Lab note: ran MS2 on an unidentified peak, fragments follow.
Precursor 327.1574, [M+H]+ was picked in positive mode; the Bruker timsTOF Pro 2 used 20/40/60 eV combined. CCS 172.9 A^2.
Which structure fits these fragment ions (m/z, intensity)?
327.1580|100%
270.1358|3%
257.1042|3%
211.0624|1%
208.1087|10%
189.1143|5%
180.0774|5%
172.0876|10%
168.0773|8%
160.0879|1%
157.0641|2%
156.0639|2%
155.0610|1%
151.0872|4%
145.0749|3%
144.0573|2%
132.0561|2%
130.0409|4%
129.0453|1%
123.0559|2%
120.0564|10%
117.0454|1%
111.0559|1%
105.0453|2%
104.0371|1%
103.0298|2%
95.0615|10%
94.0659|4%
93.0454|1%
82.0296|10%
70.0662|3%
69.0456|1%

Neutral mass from [M+H]+: 327.1574 - 1.0073 = 326.1501 Da.
Formula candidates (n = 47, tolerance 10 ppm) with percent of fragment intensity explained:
C13H19FN6O3 -0.4 ppm, 96%
C14H23N4O3P -2.0 ppm, 93%
C16H18N6O2 +3.1 ppm, 98%
C16H18N6O2 explains the most fragment signal, so it is taken as the formula (+3.1 ppm, 11 rings plus double bonds).
Observed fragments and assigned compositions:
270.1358 C14H16N5O+, loss of C2H3NO
208.1087 C10H14N3O2+, loss of C6H5N3
189.1143 C10H13N4+, loss of C6H6N2O2
180.0774 C8H10N3O2+, loss of C8H9N3
172.0876 C10H10N3+, loss of C6H9N3O2
168.0773 C7H10N3O2+, loss of C9H9N3
130.0409 C7H4N3+, loss of C9H15N3O2
120.0564 C6H6N3+, loss of C10H13N3O2
95.0615 C5H7N2+, loss of C11H12N4O2
Structural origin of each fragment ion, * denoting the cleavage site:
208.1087 *C1CCN(c2cc(=O)n(C)c(=O)n2C)C1
189.1143 *N1CCC(Nc2ccnc(C#N)c2)C1
172.0876 *CCC(C*)Nc1ccnc(C#N)c1
130.0409 *C(*)Nc1ccnc(C#N)c1
Annotation: Cn1c(N2CCC(Nc3ccnc(C#N)c3)C2)cc(=O)n(C)c1=O, C16H18N6O2
